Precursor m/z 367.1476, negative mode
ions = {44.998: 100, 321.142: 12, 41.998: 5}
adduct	[M+HCOO]-
formula	C17H20F2N2O2
smiles	NC(=O)c1cccc2c1CCCN2C(=O)C1CCC(F)(F)CC1
instrument	Orbitrap ID-X
collision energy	NCE 15/20/60 merged
